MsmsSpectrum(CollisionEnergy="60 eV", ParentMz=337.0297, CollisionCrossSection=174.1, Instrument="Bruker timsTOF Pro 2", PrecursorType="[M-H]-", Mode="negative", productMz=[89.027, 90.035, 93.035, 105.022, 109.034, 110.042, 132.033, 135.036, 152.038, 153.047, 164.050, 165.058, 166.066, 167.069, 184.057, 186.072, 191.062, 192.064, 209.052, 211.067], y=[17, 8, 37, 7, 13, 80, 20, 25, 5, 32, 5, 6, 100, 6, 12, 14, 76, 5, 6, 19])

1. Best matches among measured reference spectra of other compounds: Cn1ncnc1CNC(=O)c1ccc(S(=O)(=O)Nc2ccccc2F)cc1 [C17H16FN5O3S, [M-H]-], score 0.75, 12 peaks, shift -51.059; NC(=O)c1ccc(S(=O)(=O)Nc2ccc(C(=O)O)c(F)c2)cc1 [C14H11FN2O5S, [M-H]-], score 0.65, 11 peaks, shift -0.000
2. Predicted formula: C14H11FN2O5S
3. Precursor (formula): C14H10FN2O5S-
4. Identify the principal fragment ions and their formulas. 153.047 C7H6FN2O-; 135.036 C7H4FN2-; 132.033 C7H4N2O-; 110.042 C6H5FN-; 93.035 C6H5O-
5. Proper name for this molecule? 4-[(4-carbamoyl-2-fluorophenyl)sulfamoyl]benzoic acid
6. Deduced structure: NC(=O)c1ccc(NS(=O)(=O)c2ccc(C(=O)O)cc2)c(F)c1
